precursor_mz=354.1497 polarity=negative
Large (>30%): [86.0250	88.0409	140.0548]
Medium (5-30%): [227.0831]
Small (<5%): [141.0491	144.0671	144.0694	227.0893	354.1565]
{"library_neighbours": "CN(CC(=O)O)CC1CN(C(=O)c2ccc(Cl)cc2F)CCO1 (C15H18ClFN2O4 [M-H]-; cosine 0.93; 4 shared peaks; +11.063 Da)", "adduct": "[M-H]-", "formula": "C16H25N3O4S", "smiles": "CN(CC(=O)O)CC1CN(C(=O)c2cnc(C(C)(C)C)s2)CCO1", "name": "2-({[4-(2-tert-butyl-1,3-thiazole-5-carbonyl)morpholin-2-yl]methyl}(methyl)amino)acetic acid", "instrument": "Bruker timsTOF Pro 2", "collision_energy": "40 eV", "ccs": "183.6"}
